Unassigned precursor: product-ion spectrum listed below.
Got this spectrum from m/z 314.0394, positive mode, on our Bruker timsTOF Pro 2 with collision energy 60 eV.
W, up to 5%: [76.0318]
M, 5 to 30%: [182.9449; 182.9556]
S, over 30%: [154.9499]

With [M+H]+ as the ion type, we get M = 314.0394 - 1.0073 = 313.0321.
The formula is C13H16BrNO3 (+2.5 ppm, RDBE 6).
Fragments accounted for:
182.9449 C7H4BrO+, loss of C6H13NO2
154.9499 C6H4Br+, loss of C7H13NO3
76.0318 C6H4+, loss of C7H13BrNO3
Pieces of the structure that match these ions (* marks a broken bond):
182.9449 *C(=O)c1cccc(Br)c1
154.9499 *c1cccc(Br)c1
76.0318 *c1cccc(*)c1
Identified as CC(C)CC(NC(=O)c1cccc(Br)c1)C(=O)O (molecular formula C13H16BrNO3).
